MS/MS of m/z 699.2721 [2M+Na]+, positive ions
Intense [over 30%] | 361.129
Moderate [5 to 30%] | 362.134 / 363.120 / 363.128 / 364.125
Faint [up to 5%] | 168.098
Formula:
C17H23ClN2O3
Instrument:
Bruker timsTOF Pro 2
Collision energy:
stepped 20/40/60 eV
Collision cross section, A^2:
243.4
